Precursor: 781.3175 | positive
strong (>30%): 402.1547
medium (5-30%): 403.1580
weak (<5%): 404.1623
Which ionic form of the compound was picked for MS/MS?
[2M+Na]+
Give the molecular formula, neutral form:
C20H21N5O3
Can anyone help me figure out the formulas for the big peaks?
402.1547 C20H21N5NaO3+
MS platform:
Bruker timsTOF Pro 2
Which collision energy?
40 eV
Collision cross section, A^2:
269.8
